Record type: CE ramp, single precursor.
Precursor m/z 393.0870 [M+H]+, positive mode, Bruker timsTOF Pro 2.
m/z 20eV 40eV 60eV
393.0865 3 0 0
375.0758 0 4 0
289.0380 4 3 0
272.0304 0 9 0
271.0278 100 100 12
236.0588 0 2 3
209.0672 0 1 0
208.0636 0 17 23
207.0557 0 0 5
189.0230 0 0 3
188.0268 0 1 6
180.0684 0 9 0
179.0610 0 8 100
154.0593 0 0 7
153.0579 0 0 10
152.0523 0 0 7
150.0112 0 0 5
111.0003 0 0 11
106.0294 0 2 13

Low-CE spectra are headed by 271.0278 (C14H8ClN2O2+); high-CE spectra are headed by 179.0610 (C12H7N2+).
Which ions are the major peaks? 271.0278 C14H8ClN2O2+; 179.0610 C12H7N2+; 111.0003 C6H4Cl+. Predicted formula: C19H13ClN6O2. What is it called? 1-(3-chlorophenyl)-N-(4-cyano-3-methyl-1H-pyrazol-5-yl)-5-(furan-2-yl)-1H-pyrazole-3-carboxamide. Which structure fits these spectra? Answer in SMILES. Cc1n[nH]c(NC(=O)c2cc(-c3ccco3)n(-c3cccc(Cl)c3)n2)c1C#N.
